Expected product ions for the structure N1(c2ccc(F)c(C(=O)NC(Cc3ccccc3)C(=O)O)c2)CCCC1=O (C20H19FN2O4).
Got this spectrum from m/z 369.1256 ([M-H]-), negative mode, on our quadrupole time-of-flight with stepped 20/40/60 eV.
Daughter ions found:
116.051: 4 <C8H6N->
130.066: 2 <C9H8N->
146.061: 3 <C9H8NO->
147.046: 2 <C9H7O2->
158.061: 58 <C10H8NO->
178.068: 79 <C10H9FNO->
213.067: 4 <C12H9N2O2->
214.075: 18 <C12H10N2O2->
227.084: 2
289.110: 3 <C19H15NO2->
305.129: 18 <C19H17N2O2->
323.119: 3 <C19H16FN2O2->
325.135: 14 <C19H18FN2O2->
369.125: 100 <C20H18FN2O4->
Collision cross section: 190.1
